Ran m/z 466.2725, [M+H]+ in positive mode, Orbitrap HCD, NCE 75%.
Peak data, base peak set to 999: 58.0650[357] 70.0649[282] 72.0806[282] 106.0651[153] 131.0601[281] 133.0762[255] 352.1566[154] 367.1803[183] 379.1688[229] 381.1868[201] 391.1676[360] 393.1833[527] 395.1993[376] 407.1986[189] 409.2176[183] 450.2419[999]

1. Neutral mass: 465.2641
2. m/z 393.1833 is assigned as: C24H21N6+
3. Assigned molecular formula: C28H31N7
4. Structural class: Organoheterocyclic compounds > Benzimidazoles > Phenylbenzimidazoles
5. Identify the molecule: Methylproamine
6. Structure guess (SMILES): Cc1cc(N(C)C)ccc1-c1nc2ccc(-c3nc4ccc(N5CCN(C)CC5)cc4[nH]3)cc2[nH]1
